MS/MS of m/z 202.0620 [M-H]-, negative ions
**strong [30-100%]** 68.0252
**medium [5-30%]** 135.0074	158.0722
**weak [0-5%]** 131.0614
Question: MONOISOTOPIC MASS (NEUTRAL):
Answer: 203.0695
Question: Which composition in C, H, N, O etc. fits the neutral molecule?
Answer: C10H9N3O2
Question: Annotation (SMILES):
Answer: O=C(O)c1cccc(Cn2cncn2)c1
Question: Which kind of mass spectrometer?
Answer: Orbitrap ID-X
Question: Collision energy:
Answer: NCE 30%
